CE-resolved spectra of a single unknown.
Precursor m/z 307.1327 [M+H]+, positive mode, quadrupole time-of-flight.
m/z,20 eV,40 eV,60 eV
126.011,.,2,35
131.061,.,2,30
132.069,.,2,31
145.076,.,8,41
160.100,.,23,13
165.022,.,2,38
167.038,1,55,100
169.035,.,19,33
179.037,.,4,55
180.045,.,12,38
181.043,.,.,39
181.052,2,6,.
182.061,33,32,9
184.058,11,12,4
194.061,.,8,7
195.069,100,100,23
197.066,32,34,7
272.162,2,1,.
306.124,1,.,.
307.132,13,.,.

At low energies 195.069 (C10H12ClN2+) dominates the spectrum; 167.038 (C8H8ClN2+) does so at high energies.
{"fragments": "195.069 C10H12ClN2+; 179.037 C9H8ClN2+; 167.038 C8H8ClN2+; 165.022 C8H6ClN2+; 160.100 C10H12N2+; 145.076 C9H9N2+; 132.069 C8H8N2+; 131.061 C8H7N2+", "formula": "C15H19ClN4O", "smiles": "C1CN(Cc2nnc(C(C)C)o2)c2ccc(Cl)cc2N1C"}
